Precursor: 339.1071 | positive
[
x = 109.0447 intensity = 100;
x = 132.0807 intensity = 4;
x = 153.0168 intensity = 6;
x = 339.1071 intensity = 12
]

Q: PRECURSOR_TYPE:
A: [M+H]+
Q: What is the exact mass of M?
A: 338.1001
Q: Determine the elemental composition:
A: C18H15FN4S
Q: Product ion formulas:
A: 109.0447 C7H6F+
Q: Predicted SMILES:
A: Cc1cc(C)cc(-c2nnc3sc(Cc4ccc(F)cc4)nn23)c1
Q: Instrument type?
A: Orbitrap ID-X
Q: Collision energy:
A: NCE 45%
